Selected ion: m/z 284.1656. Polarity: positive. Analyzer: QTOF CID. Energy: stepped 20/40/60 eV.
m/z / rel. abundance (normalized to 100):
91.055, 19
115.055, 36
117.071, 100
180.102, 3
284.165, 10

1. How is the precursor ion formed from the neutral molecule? [M+H]+
2. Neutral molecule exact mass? 283.1572
3. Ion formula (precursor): C18H22NO2+
4. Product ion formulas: 180.102 C10H14NO2+, 117.071 C9H9+, 115.055 C9H7+, 91.055 C7H7+
5. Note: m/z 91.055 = C7H7+
6. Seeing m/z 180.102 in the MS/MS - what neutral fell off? C8H8
7. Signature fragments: 91.055 = benzyl/tropylium
8. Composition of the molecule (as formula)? C18H21NO2
9. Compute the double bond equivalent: 9
10. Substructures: imide; benzene ring
11. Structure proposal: O=C1CC2(CCCCC2)C(=O)N1CC=Cc1ccccc1
